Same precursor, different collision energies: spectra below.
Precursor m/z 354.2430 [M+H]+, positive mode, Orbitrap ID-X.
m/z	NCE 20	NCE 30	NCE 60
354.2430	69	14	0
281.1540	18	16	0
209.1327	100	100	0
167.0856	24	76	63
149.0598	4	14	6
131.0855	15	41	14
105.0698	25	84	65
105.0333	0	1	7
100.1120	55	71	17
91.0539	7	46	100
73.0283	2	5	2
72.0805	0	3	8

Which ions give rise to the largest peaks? 281.1540 C19H21O2+, 209.1327 C16H17+, 167.0856 C13H11+, 131.0855 C10H11+, 100.1120 C6H14N+
Candidate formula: C23H31NO2
Compound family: Benzenoids > Benzene and substituted derivatives > Diphenylmethanes
Top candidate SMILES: CCCC(C(=O)OCCN(CC)CC)(c1ccccc1)c1ccccc1
Any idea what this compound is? proadifen
